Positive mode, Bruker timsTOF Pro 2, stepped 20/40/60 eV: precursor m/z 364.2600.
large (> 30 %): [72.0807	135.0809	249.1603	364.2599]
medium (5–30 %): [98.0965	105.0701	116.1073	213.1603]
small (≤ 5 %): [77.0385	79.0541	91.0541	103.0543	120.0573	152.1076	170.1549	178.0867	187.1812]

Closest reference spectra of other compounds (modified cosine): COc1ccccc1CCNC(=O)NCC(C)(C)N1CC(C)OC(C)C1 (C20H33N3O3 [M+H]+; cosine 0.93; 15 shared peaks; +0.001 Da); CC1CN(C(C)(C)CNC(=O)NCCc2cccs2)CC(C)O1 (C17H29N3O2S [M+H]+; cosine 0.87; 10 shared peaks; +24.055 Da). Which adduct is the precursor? [M+H]+. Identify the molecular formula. C20H33N3O3. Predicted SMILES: COc1ccc(CCNC(=O)NCC(C)(C)N2CC(C)OC(C)C2)cc1.
